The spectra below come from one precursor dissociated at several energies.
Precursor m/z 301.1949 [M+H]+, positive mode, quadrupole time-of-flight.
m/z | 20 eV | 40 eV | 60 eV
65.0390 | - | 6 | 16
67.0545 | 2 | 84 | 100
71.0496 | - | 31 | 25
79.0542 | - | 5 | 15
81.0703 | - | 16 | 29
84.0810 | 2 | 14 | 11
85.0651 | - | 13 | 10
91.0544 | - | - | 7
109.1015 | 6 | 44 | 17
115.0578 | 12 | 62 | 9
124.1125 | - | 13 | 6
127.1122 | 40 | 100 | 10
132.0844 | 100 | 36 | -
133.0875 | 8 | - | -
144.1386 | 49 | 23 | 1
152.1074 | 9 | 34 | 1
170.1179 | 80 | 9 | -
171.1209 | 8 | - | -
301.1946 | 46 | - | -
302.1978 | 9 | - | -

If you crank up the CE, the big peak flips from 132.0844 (C6H14NS+) to 67.0545 (C5H7+).
{"formula": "C15H28N2O2S", "smiles": "CSC1CCC(NC(=O)NCCCC2CCCCO2)C1"}
